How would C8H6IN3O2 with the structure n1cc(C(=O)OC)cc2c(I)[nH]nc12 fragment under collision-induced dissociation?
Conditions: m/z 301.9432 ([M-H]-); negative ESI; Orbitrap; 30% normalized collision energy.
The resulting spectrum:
INTENSE [> 30 %]	174.0294
MODERATE [5–30 %]	301.9410	126.9039	116.0244	144.0192	131.0478	175.0373
FAINT [≤ 5 %]	147.0190	64.0059	65.0138
